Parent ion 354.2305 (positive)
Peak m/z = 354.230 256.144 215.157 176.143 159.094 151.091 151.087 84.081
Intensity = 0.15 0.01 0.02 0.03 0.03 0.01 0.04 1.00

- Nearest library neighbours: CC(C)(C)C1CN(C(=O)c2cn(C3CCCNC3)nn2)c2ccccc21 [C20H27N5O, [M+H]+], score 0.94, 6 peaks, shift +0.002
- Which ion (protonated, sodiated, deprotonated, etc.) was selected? [M+NH4]+
- Write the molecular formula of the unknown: C17H28N4OS
- Which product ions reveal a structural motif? 84.081 = tetrahydropyridinium (piperidine type)
- Propose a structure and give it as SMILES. CC1CN(CC2CCN(c3nnc(C4CC4)s3)CC2)CC(C)O1
- Instrument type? Bruker timsTOF Pro 2
- Energy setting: 20 eV
- CCS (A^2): 186.8
